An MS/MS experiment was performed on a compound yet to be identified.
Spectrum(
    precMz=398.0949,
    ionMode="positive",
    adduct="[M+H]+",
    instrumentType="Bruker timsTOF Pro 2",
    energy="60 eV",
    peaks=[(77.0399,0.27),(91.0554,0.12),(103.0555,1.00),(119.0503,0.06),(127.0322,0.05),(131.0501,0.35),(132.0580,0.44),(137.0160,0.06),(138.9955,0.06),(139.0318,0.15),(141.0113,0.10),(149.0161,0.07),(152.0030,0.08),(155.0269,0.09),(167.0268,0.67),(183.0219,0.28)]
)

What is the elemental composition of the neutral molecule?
C17H20ClN3O4S
Please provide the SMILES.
CC1Cc2cc(S(=O)(=O)Nc3nnc(CC4CCCC4)o3)cc(Cl)c2O1
What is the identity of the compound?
7-chloro-N-[5-(cyclopentylmethyl)-1,3,4-oxadiazol-2-yl]-2-methyl-2,3-dihydro-1-benzofuran-5-sulfonamide
